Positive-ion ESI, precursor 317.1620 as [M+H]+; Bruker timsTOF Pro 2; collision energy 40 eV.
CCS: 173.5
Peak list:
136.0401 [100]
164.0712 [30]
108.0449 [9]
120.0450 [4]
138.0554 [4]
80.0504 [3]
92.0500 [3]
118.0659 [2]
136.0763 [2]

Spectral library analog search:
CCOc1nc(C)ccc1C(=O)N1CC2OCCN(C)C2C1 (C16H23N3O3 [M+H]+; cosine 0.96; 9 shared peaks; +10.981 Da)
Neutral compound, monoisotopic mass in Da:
316.1535
Possible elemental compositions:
C16H20N4O3 (+3.7 ppm), C12H26ClFN2O4 (-5.7 ppm), C12H24F3N2O2P (+6.2 ppm), C9H17FN10O2 (+8.6 ppm); 35 CHNOPSFCl formulas within 10 ppm
What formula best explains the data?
C16H20N4O3
Best-matching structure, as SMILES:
CCOc1nc(C)ccc1C(=O)NC1CC(O)C1n1cccn1
